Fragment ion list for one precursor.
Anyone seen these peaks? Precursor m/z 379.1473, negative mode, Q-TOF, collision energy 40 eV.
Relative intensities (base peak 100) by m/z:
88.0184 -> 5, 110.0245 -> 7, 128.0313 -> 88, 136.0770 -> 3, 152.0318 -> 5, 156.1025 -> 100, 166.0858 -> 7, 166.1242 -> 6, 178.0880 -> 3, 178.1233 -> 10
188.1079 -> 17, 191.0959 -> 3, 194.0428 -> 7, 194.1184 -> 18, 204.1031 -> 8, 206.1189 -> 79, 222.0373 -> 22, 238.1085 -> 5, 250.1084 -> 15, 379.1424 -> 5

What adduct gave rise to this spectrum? [M-H]-
Calculate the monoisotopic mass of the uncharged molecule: 380.1548
Can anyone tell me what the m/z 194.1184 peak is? C11H16NO2-
Loss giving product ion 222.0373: C8H15NO2
Which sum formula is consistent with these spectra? C19H22F2N2O4
Unsaturation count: 9
SMILES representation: O=C(O)CCC1CCCN(C(=O)C2CC(=O)N(c3cc(F)cc(F)c3)C2)C1
Name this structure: 3-{1-[1-(3,5-difluorophenyl)-5-oxopyrrolidine-3-carbonyl]piperidin-3-yl}propanoic acid
